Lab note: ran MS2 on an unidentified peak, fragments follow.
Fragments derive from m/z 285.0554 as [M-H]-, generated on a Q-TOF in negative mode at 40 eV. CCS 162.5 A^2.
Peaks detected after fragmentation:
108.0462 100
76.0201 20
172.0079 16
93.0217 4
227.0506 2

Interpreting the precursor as [M-H]- gives M = 285.0554 + 1.0073, i.e. 286.0627 Da.
Accurate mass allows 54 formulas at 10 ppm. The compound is C11H14N2O5S (+1.2 ppm, 6 rings plus double bonds).
With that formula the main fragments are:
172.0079 C6H6NO3S-, loss of C5H7NO2
108.0462 C6H6NO-, loss of C5H7NO4S
93.0217 C5H3NO-, loss of C6H10NO4S
76.0201 C5H2N-, loss of C6H11NO5S
Structural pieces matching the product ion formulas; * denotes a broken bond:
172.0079 *S(=O)(=O)c1ccc(OC)nc1
108.0462 *c1ccc(OC)nc1
93.0217 *Oc1ccc(*)cn1
76.0201 *c1ccc(*)nc1
Structure: C=CCN(CC(=O)O)S(=O)(=O)c1ccc(OC)nc1 (C11H14N2O5S).
